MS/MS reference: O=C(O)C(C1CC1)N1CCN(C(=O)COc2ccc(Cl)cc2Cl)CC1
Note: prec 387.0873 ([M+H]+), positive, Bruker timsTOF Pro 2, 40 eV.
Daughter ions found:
abundant (above 30% of base peak): [68.050 / 82.066 / 87.093 / 96.081 / 99.045 / 246.008 / 289.050 / 341.082]
Ion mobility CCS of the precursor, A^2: 185.8
